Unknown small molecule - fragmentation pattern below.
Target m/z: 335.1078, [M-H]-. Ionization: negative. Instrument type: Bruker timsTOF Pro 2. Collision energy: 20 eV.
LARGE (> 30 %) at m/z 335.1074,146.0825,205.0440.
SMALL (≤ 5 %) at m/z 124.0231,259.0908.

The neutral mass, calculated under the [M-H]- assumption, is 335.1078 + 1.0073 = 336.1151 Da.
Within 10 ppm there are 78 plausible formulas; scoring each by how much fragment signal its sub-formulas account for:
C14H14F2N6O2 +1.3 ppm, 100%
C10H19F3N2O7 +1.9 ppm, 100%
C11H15F3N6O3 -2.1 ppm, 100%
C16H20N2O4S +2.1 ppm, 100%
C12H19F2N4O3P -3.6 ppm, 100%
Both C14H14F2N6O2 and C16H20N2O4S rationalize the MS/MS pattern to the same extent, and the correct formula is C16H20N2O4S (+2.1 ppm, RDBE 8).
Diagnostic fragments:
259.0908 C14H15N2OS-, loss of C2H4O3
205.0440 C10H9N2OS-, loss of C6H10O3
146.0825 C6H12NO3-, loss of C10H7NOS
Substructures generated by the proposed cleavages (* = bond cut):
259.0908 *CC(C)(C*)NC(=O)CCc1nc2ccccc2s1
205.0440 *NC(=O)CCc1nc2ccccc2s1
146.0825 *NC(C)(COC)CC(=O)O
Compound: COCC(C)(CC(=O)O)NC(=O)CCc1nc2ccccc2s1; Formula: C16H20N2O4S
